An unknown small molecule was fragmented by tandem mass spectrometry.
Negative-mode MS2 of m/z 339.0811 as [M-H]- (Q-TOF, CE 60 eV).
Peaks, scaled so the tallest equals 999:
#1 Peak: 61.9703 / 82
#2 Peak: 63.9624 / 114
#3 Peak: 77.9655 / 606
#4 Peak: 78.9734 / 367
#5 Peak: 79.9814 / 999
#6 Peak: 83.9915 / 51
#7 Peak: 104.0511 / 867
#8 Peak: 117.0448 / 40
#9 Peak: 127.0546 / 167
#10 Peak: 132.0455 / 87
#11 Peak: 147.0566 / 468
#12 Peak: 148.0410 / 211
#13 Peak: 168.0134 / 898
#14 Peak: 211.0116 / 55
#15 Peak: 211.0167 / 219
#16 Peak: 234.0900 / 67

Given [M-H]-, one obtains M = 339.0811 + 1.0073 = 340.0884 Da.
We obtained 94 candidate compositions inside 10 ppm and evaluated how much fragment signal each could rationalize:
C10H18ClFN6O2S -0.2 ppm, 100%
C9H18FN6O3PS +0.3 ppm, 100%
C18H16N2O3S +0.6 ppm, 98%
C15H17FN2O4S -2.7 ppm, 99%
Coverage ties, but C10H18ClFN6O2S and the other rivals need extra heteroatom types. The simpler C18H16N2O3S is right (+0.6 ppm; RDBE 12).
The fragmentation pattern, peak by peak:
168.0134 C7H6NO2S-, loss of C11H9NO
104.0511 C7H6N-, loss of C11H9NO3S
79.9814 H2NO2S-, loss of C18H13NO
78.9734 HNO2S-, loss of C18H14NO
77.9655 NO2S-, loss of C18H15NO
Fragment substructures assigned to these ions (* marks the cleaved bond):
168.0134 *c1ccc(C)c(S(N)(=O)=O)c1
104.0511 *Nc1ccc(C)c(*)c1
79.9814 *S(N)(=O)=O
78.9734 *S(N)(=O)=O
With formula C18H16N2O3S, the structure that explains the spectrum is Cc1ccc(NC(=O)c2ccc3ccccc3c2)cc1S(N)(=O)=O.
